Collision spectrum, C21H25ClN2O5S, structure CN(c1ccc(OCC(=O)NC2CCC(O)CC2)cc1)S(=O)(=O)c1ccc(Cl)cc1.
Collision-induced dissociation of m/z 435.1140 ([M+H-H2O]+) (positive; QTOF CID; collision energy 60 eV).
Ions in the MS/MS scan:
77.0384 16
79.0545 62
81.0705 58
94.0412 16
96.0446 13
96.0808 8
104.0501 12
106.0649 28
107.0731 12
110.0971 18
111.0003 36
122.0608 100
134.0599 11
135.0674 10
138.0922 10
139.0997 16
CCS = 207.6
